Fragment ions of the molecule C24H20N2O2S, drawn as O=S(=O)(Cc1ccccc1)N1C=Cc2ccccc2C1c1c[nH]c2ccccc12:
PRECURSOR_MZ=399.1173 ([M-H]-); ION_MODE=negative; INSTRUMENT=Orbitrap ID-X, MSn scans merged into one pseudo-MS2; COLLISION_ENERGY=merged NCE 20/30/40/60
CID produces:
# Product m/z,Intensity [%],Annotation
63.9622,6,O2S-
116.0504,100,C8H6N-
155.0169,3,C7H7O2S-
206.0970,9,C15H12N-
216.0813,2,
243.0920,17,C17H11N2-
244.0997,5,C17H12N2-
399.1156,5,C24H19N2O2S-
